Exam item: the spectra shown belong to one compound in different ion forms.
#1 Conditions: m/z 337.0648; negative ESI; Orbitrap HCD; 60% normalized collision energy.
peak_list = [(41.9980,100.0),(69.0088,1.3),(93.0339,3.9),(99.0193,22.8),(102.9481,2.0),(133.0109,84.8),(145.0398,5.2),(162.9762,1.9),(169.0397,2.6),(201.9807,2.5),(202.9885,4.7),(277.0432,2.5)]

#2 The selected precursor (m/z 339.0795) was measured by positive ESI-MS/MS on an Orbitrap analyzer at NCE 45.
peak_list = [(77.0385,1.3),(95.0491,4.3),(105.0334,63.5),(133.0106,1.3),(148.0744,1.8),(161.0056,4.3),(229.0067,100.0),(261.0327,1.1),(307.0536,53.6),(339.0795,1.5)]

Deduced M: 338.0721 from 337.0648 as [M-H]-; 338.0722 from 339.0795 as [M+H]+.
Elemental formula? C18H14N2O3S
List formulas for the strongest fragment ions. from the [M-H]- precursor, 41.9980 CNO-
Top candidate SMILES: O(C)C(=O)Nc1nc(-c2ccccc2)c(C(=O)c2ccccc2)s1
